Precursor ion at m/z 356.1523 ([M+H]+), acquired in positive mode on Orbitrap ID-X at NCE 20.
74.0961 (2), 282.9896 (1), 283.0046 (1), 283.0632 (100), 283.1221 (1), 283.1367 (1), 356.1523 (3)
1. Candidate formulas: C20H22ClN3O (-0.3 ppm), C16H23FN3O3P (-3.0 ppm), C17H23ClFN3O2 (-3.5 ppm); 29 CHNOPSFCl formulas within 5 ppm
2. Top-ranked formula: C20H22ClN3O
3. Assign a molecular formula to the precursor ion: C20H23ClN3O+
4. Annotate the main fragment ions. 283.0632 C16H12ClN2O+
5. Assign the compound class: Quinolines and derivatives / Aminoquinolines and derivatives
6. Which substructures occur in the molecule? phenol; tertiary amine; aniline nitrogen; benzene ring; pyridine; aryl chloride
7. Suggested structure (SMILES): CCN(CC)Cc1cc(Nc2ccnc3cc(Cl)ccc23)ccc1O
8. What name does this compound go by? amodiaquine
